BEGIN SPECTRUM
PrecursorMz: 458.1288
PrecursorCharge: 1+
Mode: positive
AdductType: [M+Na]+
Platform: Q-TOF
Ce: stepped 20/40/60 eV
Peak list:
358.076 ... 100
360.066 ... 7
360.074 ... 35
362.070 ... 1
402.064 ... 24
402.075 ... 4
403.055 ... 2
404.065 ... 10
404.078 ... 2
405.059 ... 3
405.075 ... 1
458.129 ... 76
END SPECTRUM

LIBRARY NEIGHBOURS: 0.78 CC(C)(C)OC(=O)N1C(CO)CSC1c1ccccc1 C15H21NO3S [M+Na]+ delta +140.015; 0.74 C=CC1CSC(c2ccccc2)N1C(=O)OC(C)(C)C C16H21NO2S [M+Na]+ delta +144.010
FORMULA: C21H26ClN3O3S
GROUPS: amide, carbamate, benzene ring, pyrrolidine, thiazole, aryl chloride
SMILES: CC1CC(CNC(=O)OC(C)(C)C)CN1C(=O)c1csc(-c2ccc(Cl)cc2)n1
